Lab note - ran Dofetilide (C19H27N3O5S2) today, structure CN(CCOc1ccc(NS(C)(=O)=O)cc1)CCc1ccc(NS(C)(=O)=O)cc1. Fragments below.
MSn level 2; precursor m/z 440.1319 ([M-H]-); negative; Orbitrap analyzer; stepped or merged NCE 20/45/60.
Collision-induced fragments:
440.1302=100% [C19H26N3O5S2-]
362.1530=4% [C18H24N3O3S-]
196.0431=16% [C9H10NO2S-]
185.0147=95% [C7H7NO3S-]
183.0353=6% [C8H9NO2S-]
169.9913=5% [C6H4NO3S-]
106.0295=4% [C6H4NO-]
78.9855=69% [CH3O2S-]
76.9698=2% [CHO2S-]
63.9620=11% [O2S-]
